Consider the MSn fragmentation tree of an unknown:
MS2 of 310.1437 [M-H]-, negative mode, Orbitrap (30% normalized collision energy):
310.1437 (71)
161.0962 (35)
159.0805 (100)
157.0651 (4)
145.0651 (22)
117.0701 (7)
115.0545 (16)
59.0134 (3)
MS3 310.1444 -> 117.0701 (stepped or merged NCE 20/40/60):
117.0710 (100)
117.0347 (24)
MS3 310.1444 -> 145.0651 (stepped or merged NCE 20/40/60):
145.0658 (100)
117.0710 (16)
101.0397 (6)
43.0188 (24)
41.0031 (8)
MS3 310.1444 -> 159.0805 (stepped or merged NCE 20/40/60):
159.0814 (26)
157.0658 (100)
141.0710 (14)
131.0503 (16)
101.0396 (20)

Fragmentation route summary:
C19H20NO3- -(C10H11NO3)-> C9H9-
C19H20NO3- -(C9H11NO2)-> C10H9O-
C19H20NO3- -(C8H9NO2)-> C11H11O-
Formula	C19H21NO3
Smiles	COc1cccc(NC(=O)C2(c3ccccc3)CCOCC2)c1
